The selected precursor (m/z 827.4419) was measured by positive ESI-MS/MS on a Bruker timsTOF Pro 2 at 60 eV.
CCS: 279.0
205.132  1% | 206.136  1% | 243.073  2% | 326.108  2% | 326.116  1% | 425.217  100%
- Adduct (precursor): [2M+Na]+
- Anyone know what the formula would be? C21H30N4O4
- Groups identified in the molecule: amide; methoxy; tertiary amine; benzene ring; pyrimidine
- Any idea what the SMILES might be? C1CCCN(C(=O)CN(CC)Cc2nc3cc(OC)c(OC)cc3c(=O)[nH]2)CC1
